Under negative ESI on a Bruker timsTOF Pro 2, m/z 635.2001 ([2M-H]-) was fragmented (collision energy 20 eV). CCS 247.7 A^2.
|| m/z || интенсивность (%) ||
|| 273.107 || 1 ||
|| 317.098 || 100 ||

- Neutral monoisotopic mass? 318.1038
- What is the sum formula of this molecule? C16H18N2O3S
- Structure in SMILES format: CSCCC(NC(=O)c1cc(C)nc2ccccc12)C(=O)O
- Identify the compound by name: (2S)-2-[(2-methylquinolin-4-yl)formamido]-4-(methylsulfanyl)butanoic acid
